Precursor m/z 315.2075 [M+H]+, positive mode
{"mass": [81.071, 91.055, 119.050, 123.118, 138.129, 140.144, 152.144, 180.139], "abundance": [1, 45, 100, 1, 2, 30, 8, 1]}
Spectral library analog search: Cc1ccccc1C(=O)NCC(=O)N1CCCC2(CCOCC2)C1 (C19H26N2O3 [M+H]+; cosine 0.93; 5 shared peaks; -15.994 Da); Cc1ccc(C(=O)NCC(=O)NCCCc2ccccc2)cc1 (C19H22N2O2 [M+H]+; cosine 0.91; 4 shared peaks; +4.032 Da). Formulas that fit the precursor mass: C14H29F3N2S (-0.4 ppm), C19H26N2O2 (+2.5 ppm), C18H31ClO2 (-3.3 ppm), C13H28F2N2O4 (-4.7 ppm); 18 CHNOPSFCl formulas within 10 ppm. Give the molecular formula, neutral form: C19H26N2O2. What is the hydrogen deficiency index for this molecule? 8. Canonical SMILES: Cc1ccccc1C(=O)NCC(=O)N1CCC2(CCC(C)C2)C1. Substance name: 2-methyl-N-(2-{7-methyl-2-azaspiro[4.4]nonan-2-yl}-2-oxoethyl)benzamide. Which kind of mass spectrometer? Bruker timsTOF Pro 2. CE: 40 eV. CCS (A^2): 183.2.
